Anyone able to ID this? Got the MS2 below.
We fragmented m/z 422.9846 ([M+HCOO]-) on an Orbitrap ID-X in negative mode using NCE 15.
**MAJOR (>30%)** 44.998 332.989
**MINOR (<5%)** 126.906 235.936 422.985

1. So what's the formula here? C12H12FIN2O3
2. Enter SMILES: CC(=O)NCC1CN(c2ccc(I)c(F)c2)C(=O)O1
